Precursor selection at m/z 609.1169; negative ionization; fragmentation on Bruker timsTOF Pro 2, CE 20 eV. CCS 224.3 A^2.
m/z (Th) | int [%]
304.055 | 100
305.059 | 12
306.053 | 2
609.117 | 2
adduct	[2M-H]-
formula	C13H14ClF2NO3
